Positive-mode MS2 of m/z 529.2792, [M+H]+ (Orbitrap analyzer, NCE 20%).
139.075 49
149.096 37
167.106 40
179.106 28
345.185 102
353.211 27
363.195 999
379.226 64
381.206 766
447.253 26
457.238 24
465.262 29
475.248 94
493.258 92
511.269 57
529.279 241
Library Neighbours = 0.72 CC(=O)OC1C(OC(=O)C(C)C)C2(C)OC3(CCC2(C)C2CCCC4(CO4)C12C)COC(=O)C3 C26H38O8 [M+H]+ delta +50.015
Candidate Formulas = C30H40O8 (-0.7 ppm), C21H42FN4O8P (-1.0 ppm), C20H37F4N8O2P (+1.1 ppm), C21H42F2N6O3S2 (-1.6 ppm), C26H48Cl2FO3P (+3.2 ppm); 121 CHNOPSFCl formulas within 5 ppm
Formula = C30H40O8
Class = Steroids and steroid derivatives
Groups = carboxylic acid; ketone; alcohol; steroid-type tetracycle
Smiles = CC(CC(=O)CC(C)C1CC(=O)C2(C)C3=C(C(=O)C(O)C12C)C1(C)CCC(=O)C(C)(C)C1CC3=O)C(=O)O
Name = Deacetyl ganoderic acid F
